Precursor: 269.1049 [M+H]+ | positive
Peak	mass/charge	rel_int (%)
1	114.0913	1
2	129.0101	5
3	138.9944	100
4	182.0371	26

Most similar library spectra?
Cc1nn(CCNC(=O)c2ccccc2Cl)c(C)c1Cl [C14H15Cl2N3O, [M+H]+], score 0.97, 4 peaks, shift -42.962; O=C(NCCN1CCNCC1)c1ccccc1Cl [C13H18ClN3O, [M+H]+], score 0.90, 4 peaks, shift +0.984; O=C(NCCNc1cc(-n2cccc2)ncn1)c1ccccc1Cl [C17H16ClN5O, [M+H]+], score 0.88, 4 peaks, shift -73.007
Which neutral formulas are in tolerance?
C13H17ClN2O2 (-0.9 ppm), C10H20O6S (-1.6 ppm), C11H21FO2S2 (+3.4 ppm), C6H14ClFN8O (+4.9 ppm); 11 CHNOPSFCl formulas within 5 ppm
What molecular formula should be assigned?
C13H17ClN2O2
Assigned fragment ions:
182.0371 C9H9ClNO+; 138.9944 C7H4ClO+
Chemical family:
Benzenoids > Benzene and substituted derivatives > Benzoic acids and derivatives
Can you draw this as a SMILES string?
O=C(NCCN1CCOCC1)c1ccc(Cl)cc1
Proper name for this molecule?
moclobemide
Instrument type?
Orbitrap ID-X
Which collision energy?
60% (normalized)
